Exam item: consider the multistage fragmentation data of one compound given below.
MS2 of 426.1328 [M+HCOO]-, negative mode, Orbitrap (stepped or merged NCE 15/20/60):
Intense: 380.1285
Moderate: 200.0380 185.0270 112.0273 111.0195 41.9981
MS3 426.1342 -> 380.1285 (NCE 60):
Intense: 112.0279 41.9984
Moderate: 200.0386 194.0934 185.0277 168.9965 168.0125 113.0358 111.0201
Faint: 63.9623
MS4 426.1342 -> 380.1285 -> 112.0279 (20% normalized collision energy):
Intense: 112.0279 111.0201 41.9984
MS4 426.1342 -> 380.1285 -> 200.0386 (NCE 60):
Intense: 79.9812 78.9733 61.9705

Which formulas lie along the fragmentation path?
C18H24N3O7S- -(CH2O2)-> C17H22N3O5S- -(C13H18NO3S)-> C4H4N2O2-
C18H24N3O7S- -(CH2O2)-> C17H22N3O5S- -(C9H12N2O2)-> C8H10NO3S-
1. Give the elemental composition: C17H23N3O5S
2. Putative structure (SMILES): COCc1ccccc1S(=O)(=O)N1CCC(C2(C)NC(=O)NC2=O)CC1
